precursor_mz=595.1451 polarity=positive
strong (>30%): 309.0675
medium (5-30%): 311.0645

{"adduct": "[2M+Na]+", "neutral_mass": "286.0776", "formula": "C15H14N2O2S", "instrument": "Bruker timsTOF Pro 2", "collision_energy": "20/40/60 eV combined", "ccs": "238.3"}
